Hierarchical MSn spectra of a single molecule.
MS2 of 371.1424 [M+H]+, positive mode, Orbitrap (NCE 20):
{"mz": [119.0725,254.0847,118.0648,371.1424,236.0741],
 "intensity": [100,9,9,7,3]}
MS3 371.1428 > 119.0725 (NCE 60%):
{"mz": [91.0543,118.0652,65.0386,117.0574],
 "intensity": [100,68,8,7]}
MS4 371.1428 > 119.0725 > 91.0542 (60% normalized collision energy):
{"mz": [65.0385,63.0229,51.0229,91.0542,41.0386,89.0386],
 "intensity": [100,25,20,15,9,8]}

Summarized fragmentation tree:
C20H23N2O3S+ -(C12H14NO3S)-> C8H9N+ -(CH2N)-> C7H7+
Q: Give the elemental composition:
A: C20H22N2O3S
Q: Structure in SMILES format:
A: CC(=O)N1CCc2ccc(S(=O)(=O)N3CCc4ccccc43)cc2CC1
